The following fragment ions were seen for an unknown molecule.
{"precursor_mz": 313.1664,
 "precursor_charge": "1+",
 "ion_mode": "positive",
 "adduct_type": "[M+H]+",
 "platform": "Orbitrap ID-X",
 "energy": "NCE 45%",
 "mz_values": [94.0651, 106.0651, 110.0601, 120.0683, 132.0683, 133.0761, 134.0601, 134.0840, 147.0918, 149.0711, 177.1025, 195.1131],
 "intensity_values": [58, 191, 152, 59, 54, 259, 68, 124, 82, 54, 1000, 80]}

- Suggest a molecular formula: C17H20N4O2
- Structural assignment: Cc1cccc(C(=O)NCc2cccc(N3CCOCC3)n2)n1
